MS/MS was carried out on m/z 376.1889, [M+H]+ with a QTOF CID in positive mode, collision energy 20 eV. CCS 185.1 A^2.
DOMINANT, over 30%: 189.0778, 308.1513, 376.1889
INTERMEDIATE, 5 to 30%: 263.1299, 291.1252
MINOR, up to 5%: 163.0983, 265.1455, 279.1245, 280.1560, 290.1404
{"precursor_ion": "C20H22N7O+", "fragments": "308.1513 C17H18N5O+, 291.1252 C17H15N4O+, 189.0778 C9H9N4O+", "formula": "C20H21N7O", "groups": "amide, benzene ring, pyrazole", "name": "1,1'-dimethyl-N-({3-[(1H-pyrazol-1-yl)methyl]phenyl}methyl)-1H,1'H-[3,4'-bipyrazole]-4-carboxamide", "smiles": "c1ccn(Cc2cccc(CNC(=O)c3cn(C)nc3-c3cnn(C)c3)c2)n1"}
